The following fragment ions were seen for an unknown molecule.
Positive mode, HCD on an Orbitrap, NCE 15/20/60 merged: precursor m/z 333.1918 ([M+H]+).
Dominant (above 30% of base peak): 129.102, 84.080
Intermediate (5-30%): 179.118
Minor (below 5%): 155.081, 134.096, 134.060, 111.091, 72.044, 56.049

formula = C17H24N4O3
rdbe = 8
smiles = CN(C)C(=O)c1ccc(CNC(=O)NC2CCCCNC2=O)cc1
